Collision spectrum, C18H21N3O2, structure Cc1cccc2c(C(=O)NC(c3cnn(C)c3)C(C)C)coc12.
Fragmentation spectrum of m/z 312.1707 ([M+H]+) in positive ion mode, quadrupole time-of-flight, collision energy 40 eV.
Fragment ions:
83.0608 130
95.0608 999
96.0811 70
109.0764 122
110.0969 53
122.0840 33
137.1078 837
159.0444 292
CCS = 185.4
